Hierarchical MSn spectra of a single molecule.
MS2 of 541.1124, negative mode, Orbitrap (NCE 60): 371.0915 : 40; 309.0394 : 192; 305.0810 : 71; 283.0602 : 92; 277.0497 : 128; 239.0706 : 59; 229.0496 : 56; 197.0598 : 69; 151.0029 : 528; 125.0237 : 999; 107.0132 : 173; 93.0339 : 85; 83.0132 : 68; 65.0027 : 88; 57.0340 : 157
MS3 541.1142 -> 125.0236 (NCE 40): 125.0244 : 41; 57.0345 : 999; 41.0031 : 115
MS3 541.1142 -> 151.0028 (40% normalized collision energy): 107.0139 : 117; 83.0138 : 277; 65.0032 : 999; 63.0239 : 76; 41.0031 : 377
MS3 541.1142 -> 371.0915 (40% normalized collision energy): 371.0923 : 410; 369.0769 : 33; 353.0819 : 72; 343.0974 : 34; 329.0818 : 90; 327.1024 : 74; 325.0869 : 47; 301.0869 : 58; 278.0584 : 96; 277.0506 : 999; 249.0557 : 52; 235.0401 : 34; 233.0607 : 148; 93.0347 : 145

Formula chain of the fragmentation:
C30H21O10- -(C24H16O7)-> C6H5O3-
C30H21O10- -(C23H18O6)-> C7H3O4-
C30H21O10- -(C7H6O5)-> C23H15O5-
1. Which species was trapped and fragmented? [M-H]-
2. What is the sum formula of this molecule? C30H22O10
3. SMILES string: O=C1c2c(O)cc(O)cc2OC(c2ccc(O)cc2)C1C1C(=O)c2c(O)cc(O)cc2OC1c1ccc(O)cc1
